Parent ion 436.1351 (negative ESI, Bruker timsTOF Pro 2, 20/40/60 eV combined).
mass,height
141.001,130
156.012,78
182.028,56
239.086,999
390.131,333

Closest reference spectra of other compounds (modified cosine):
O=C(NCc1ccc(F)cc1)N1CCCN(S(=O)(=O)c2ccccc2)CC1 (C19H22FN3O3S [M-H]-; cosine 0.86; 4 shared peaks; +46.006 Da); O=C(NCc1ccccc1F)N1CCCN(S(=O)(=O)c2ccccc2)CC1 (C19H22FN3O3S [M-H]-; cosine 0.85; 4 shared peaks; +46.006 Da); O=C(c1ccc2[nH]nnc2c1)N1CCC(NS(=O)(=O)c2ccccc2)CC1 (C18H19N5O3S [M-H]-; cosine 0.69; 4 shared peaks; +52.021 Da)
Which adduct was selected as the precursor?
[M+HCOO]-
Top-ranked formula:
C19H22FN3O3S
Which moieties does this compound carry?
sulfonamide, urea, benzene ring, aryl fluoride
Give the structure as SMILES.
O=C(NCc1cccc(F)c1)N1CCCN(S(=O)(=O)c2ccccc2)CC1
